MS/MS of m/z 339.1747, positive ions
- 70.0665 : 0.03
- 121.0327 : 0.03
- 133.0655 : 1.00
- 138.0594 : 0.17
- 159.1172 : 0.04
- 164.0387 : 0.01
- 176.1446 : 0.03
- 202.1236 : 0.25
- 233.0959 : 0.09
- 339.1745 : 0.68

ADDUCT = [M+H]+
FORMULA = C17H26N2O3S
SMILES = Cc1cccc(C2CCCN2C(=O)NCCCS(C)(=O)=O)c1C
INSTRUMENT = Bruker timsTOF Pro 2
COLLISION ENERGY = 20 eV
CCS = 178.5
